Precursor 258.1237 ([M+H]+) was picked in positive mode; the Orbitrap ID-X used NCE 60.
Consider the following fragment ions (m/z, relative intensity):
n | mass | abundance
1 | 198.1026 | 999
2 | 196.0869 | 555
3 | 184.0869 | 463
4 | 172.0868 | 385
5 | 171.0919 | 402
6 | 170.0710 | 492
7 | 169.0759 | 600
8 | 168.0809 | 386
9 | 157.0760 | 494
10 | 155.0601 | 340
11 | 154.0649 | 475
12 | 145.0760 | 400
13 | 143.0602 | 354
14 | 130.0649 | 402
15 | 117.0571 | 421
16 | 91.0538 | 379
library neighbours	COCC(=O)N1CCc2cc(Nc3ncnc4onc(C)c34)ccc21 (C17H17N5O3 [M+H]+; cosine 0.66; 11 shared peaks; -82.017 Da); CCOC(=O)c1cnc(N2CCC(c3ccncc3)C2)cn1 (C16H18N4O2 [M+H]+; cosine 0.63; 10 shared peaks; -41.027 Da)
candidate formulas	C14H15N3O2 (0.0 ppm), C6H17ClFN7O (-1.1 ppm), C9H16ClN7 (+3.3 ppm), C9H18F3N3S (-3.6 ppm), C11H16FN3O3 (-4.5 ppm); 8 CHNOPSFCl formulas within 5 ppm
formula	C14H15N3O2
fragments	198.1026 C12H12N3+, 196.0869 C12H10N3+, 169.0759 C11H9N2+
groups	carboxylic acid; pyridine; pyrazole
smiles	c1c(C2CC2)nc2c(c1C(=O)O)c(C1CC1)nn2C
